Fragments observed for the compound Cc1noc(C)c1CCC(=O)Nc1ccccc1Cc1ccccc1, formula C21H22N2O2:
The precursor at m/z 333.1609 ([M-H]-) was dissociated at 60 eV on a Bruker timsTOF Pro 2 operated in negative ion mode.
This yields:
m/z 192.0823 (9), m/z 182.0981 (100), m/z 180.0821 (59), m/z 166.0679 (16), m/z 165.0718 (24), m/z 108.0456 (14), m/z 106.0673 (9), m/z 83.0509 (17)
CCS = 184.5
